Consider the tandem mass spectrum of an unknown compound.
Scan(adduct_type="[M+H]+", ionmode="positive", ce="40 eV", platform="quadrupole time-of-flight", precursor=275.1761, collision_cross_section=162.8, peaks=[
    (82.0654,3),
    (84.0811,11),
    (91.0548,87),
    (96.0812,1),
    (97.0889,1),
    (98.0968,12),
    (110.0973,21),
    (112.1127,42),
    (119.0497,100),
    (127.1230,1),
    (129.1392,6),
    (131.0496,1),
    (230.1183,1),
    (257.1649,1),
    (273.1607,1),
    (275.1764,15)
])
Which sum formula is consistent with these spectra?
C16H22N2O2
Assigned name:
N-[(1-ethylpyrrolidin-3-yl)methyl]-2,3-dihydro-1-benzofuran-3-carboxamide
Annotation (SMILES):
CCN1CCC(CNC(=O)C2COc3ccccc32)C1
